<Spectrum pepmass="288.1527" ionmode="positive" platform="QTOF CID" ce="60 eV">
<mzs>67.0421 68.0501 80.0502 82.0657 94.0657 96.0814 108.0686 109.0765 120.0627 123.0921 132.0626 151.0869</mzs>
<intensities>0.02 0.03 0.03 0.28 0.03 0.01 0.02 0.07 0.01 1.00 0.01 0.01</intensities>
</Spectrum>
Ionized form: [M+H]+. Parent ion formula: C13H20F2N3O2+. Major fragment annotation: 123.0921 C7H11N2+; 109.0765 C6H9N2+; 82.0657 C5H8N+. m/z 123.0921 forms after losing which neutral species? C6H9F2NO2. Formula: C13H19F2N3O2. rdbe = 5. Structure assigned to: 1-[3-(difluoromethyl)-3-hydroxypyrrolidin-1-yl]-2-(1,3,5-trimethyl-1H-pyrazol-4-yl)ethan-1-one. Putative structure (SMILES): Cc1nn(C)c(C)c1CC(=O)N1CCC(O)(C(F)F)C1.
